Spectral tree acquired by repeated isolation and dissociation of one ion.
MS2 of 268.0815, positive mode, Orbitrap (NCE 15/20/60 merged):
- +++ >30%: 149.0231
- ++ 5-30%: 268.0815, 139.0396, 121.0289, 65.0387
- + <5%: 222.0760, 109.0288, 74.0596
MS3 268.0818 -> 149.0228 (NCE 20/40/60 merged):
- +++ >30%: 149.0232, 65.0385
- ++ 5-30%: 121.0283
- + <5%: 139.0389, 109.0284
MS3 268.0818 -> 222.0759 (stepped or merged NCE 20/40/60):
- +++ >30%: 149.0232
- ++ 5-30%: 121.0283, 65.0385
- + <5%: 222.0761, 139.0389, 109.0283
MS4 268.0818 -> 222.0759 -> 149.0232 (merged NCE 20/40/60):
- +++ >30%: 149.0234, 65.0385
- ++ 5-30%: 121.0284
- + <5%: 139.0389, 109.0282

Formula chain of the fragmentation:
C12H14NO6+ -(C4H9NO3)-> C8H5O3+
C12H14NO6+ -(CH2O2)-> C11H12NO4+ -(C3H7NO)-> C8H5O3+
Question: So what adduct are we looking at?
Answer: [M+H]+
Question: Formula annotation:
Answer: C12H13NO6
Question: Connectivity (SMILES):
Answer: CC(O)(CNC(=O)c1ccc2c(c1)OCO2)C(=O)O
